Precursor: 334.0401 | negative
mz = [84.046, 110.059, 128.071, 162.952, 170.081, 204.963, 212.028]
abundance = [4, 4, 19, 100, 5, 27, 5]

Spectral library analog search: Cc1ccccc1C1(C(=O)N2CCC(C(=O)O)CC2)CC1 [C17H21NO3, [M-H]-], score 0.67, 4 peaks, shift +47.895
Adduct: [M-H]-
Calculate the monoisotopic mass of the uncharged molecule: 335.0491
Formulas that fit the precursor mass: C12H18Cl2F3NS (-4.6 ppm), C14H16Cl2FNO3 (-5.2 ppm), C10H17ClF3N3S2 (-9.2 ppm); 90 CHNOPSFCl formulas within 10 ppm
Proposed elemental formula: C14H16Cl2FNO3
SMILES: O=C(O)CCCN1CCOC(c2cc(F)c(Cl)cc2Cl)C1
MS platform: Bruker timsTOF Pro 2
Collision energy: 40 eV
Collision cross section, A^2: 177.9
